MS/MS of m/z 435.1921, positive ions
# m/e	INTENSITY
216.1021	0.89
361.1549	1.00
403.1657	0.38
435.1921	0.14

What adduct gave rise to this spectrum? [M+H]+
What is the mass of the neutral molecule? 434.1842
Formula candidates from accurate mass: C31H24F2 (+0.5 ppm), C17H28ClFN6O4 (+0.8 ppm), C25H26N2O5 (+1.5 ppm), C19H28F2N2O7 (-3.8 ppm); 89 CHNOPSFCl formulas within 5 ppm
Which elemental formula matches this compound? C25H26N2O5
Calc. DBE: 14
Functional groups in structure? ester, amide, methoxy, benzene ring, pyridine
Translate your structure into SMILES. C1Cc2cc(OC)c(OC)cc2C(CC(=O)OC)N1C(=O)c1cc(C)c2ccccc2n1
Instrument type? Orbitrap ID-X
Which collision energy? 20% (normalized)
